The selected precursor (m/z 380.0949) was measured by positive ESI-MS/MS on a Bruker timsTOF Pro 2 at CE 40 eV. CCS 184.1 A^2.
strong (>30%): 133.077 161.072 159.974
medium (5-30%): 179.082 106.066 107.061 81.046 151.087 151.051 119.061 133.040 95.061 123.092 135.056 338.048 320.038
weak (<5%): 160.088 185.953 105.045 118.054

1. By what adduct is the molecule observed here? [M+H]+
2. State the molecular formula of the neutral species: C16H18ClN5O2S
3. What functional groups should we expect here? pyrazole; thiazole; aryl chloride
4. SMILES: CC(C)n1nccc1C1OCCCC1c1nc(-c2ncsc2Cl)no1
5. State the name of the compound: 3-(5-chloro-1,3-thiazol-4-yl)-5-[(2R,3R)-2-[1-(propan-2-yl)-1H-pyrazol-5-yl]oxan-3-yl]-1,2,4-oxadiazole
